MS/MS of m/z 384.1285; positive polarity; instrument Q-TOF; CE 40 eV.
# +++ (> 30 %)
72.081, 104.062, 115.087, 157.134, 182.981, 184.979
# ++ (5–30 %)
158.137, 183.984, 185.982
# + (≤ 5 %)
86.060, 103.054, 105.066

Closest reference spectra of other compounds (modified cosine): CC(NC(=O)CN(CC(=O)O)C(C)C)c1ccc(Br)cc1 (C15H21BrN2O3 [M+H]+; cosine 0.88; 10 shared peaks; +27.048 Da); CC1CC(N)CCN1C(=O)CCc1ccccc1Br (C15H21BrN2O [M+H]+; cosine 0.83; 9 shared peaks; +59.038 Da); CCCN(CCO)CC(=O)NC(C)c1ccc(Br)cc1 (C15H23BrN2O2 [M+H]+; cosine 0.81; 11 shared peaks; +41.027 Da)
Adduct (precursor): [M+H]+
Determine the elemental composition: C17H26BrN3O2
Can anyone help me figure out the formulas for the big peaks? 182.981 C8H8Br+, 157.134 C8H17N2O+, 72.081 C4H10N+
Deduced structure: CCN(CC(=O)NC(C)C)CC(=O)NC(C)c1ccc(Br)cc1
